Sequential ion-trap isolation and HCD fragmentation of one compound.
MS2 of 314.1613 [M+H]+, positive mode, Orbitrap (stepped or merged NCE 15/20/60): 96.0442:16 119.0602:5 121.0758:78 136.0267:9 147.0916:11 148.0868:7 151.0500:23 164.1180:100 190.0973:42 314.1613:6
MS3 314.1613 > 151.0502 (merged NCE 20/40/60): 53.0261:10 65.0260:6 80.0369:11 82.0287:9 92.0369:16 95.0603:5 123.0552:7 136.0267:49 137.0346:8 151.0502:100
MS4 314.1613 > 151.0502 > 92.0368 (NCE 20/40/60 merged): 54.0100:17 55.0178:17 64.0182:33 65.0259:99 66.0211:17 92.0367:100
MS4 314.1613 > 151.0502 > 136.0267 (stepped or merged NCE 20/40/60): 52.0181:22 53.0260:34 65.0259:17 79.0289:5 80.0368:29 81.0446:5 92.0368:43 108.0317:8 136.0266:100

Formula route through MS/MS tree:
C16H20N5O2+ -(C9H13N3)-> C7H7N2O2+ -(C2H3O2)-> C5H4N2+
C16H20N5O2+ -(C9H13N3)-> C7H7N2O2+ -(CH3)-> C6H4N2O2+
Deduce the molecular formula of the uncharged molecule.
C16H19N5O2
Translate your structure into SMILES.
COc1ncccc1NC(=O)N1CCN(c2ccccn2)CC1
